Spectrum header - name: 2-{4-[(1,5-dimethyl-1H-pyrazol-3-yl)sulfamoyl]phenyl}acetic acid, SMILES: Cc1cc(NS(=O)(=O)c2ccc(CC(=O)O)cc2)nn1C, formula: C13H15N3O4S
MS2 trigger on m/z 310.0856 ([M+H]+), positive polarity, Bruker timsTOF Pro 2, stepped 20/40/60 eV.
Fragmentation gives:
81.0449	3
83.0605	6
110.0716	74
111.0794	68
157.0764	4
158.0844	4
198.1033	4
203.0822	10
244.1088	10
310.0860	100
CCS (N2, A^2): 174.2
